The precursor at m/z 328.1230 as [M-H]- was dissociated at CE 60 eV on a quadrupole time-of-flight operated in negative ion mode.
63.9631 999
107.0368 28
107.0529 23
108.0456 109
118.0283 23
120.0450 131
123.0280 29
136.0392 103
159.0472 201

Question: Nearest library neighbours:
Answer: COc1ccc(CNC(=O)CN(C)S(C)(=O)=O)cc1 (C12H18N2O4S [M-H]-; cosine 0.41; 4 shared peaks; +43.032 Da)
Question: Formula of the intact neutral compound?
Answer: C15H23NO5S
Question: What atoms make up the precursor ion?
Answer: C15H22NO5S-
Question: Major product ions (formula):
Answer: 159.0472 C7H11O2S-, 136.0392 C7H6NO2-, 120.0450 C7H6NO-, 108.0456 C6H6NO-, 63.9631 O2S-
Question: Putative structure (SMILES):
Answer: COC(CS(=O)(=O)Nc1c(O)cccc1CO)C1CCCC1
Question: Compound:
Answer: 2-cyclopentyl-N-[2-hydroxy-6-(hydroxymethyl)phenyl]-2-methoxyethane-1-sulfonamide
